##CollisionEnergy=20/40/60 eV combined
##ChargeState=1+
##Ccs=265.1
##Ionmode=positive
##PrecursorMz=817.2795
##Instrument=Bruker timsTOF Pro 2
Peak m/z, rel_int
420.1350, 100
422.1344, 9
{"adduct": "[2M+Na]+", "neutral_mass": "397.1460", "formula": "C21H23N3O3S", "fragments": "420.1350 C21H23N3NaO3S+"}
